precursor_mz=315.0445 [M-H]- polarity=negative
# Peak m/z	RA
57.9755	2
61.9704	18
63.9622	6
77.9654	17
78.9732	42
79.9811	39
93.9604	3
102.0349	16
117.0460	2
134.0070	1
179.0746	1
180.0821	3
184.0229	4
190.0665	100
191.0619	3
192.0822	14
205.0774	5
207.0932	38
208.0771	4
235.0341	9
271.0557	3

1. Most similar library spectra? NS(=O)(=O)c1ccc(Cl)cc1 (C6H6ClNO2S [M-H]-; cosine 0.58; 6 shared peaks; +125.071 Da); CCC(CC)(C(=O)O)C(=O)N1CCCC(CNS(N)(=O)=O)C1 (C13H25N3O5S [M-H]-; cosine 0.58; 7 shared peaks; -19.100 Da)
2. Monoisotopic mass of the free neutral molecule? 316.0518
3. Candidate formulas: C15H12N2O4S (0.0 ppm), C13H14F2N2OS2 (+0.7 ppm), C7H12Cl2F2N8 (-3.9 ppm), C9H15Cl2FN4O3 (+4.0 ppm); 41 CHNOPSFCl formulas within 5 ppm
4. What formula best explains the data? C15H12N2O4S
5. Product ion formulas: 207.0932 C14H11N2-; 190.0665 C14H8N-; 61.9704 NOS-
6. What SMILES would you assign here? CN(C1=NS(=O)(=O)c2ccccc21)c1ccccc1C(=O)O
7. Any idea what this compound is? 2-[(1,1-dioxido-1,2-benzisothiazol-3-yl)(methyl)amino]benzoic acid
8. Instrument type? Orbitrap ID-X
9. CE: 60% (normalized)
